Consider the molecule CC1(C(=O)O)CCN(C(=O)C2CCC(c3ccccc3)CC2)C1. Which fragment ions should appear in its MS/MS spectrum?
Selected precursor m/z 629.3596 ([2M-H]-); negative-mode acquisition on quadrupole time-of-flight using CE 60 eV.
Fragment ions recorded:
small [up to 5%]	284.165 [C18H22NO2-]
medium [5 to 30%]	128.072 [C6H10NO2-]
large [over 30%]	202.124 [C13H16NO-]	270.186 [C18H24NO-]	314.176 [C19H24NO3-]
